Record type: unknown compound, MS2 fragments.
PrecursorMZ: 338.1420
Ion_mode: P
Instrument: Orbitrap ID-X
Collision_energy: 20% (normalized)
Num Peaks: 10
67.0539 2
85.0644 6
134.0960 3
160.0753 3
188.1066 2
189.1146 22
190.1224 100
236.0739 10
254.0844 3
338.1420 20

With [M+H]+ as the ion type, we get M = 338.1420 - 1.0073 = 337.1347.
For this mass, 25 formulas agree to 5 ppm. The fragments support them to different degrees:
C17H23NO4S -0.2 ppm, 100%
C15H17F2N5O2 -0.9 ppm, 100%
C16H21FN3O2P -2.4 ppm, 98%
C18H16FN5O +2.5 ppm, 100%
C11H24N5O3PS +2.9 ppm, 98%
Spectrum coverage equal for C17H23NO4S and C15H17F2N5O2. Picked C17H23NO4S, -0.2 ppm, RDBE 7.
Peak-by-peak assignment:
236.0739 C12H14NO2S+, loss of C5H10O2
190.1224 C12H16NO+, loss of C5H8O3S
189.1146 C12H15NO+, loss of C5H9O3S
85.0644 C5H9O+, loss of C12H15NO3S
Substructures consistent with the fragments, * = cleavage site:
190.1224 *C(C)C(=O)N1CCc2ccccc2C1
189.1146 *C(C)C(=O)N1CCc2ccccc2C1
85.0644 *C1CCOCC1
Result: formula C17H23NO4S, SMILES CC(C(=O)N1CCc2ccccc2C1)S(=O)(=O)C1CCOCC1
